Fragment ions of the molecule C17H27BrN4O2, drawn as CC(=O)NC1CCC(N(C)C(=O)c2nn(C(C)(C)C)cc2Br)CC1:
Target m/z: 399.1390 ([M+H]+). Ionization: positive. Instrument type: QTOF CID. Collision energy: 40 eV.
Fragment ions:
79.055 5 C6H7+
81.071 24 C6H9+
98.097 17 C6H12N+
140.108 60 C8H14NO+
172.935 85 C4H2BrN2O+
203.977 100 C5H7BrN3O+
228.998 4 C8H10BrN2O+
